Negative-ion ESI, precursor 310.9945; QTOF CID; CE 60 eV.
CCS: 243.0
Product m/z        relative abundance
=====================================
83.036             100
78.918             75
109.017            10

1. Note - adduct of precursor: [M-H]-
2. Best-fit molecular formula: C11H10BrFN4O
3. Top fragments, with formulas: 109.017 C3HN4O-, 83.036 C2H3N4-, 78.918 Br-
4. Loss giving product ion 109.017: C8H8BrF
5. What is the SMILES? c1(Br)ccc(CCC(=O)Nc2nnc[nH]2)c(F)c1
